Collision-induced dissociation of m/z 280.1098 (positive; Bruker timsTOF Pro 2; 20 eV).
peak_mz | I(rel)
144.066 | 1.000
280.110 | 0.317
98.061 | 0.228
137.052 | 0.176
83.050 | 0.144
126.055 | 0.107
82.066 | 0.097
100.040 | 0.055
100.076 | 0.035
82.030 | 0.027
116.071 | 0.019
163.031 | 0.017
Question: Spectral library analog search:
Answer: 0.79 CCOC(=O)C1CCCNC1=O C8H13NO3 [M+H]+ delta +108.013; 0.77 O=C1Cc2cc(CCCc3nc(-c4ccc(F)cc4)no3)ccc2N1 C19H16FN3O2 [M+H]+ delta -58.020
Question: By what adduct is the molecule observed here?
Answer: [M+H]+
Question: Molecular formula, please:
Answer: C13H14FN3O3
Question: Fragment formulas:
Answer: 137.052 C7H6FN2+; 100.076 C5H10NO+; 100.040 C4H6NO2+; 98.061 C5H8NO+; 83.050 C5H7O+; 82.066 C5H8N+
Question: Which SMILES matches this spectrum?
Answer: OCC1CC(O)CN1c1nc(-c2ccc(F)cc2)no1
Question: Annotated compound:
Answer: (3R,5S)-1-[3-(4-fluorophenyl)-1,2,4-oxadiazol-5-yl]-5-(hydroxymethyl)pyrrolidin-3-ol
